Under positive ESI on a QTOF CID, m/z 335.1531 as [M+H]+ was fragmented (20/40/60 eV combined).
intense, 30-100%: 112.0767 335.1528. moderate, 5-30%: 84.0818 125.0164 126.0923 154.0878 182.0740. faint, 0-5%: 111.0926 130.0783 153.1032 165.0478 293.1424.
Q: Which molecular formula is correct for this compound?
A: C18H23ClN2O2
Q: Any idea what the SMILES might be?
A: CC(=O)N1CCCC(C(=O)N2CC(Cc3ccccc3Cl)C2)C1
